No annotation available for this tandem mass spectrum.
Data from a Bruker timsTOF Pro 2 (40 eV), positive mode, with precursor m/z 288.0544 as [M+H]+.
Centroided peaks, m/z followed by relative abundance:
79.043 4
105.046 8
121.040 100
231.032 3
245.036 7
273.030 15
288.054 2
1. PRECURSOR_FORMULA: C14H11ClN3O2+
2. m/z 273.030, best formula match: C13H8ClN3O2+
3. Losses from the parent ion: CH3 (a methyl radical) to 273.030
4. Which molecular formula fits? C14H10ClN3O2
5. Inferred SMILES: COc1ccc(Cl)cc1-c1nc(-c2ccncc2)no1
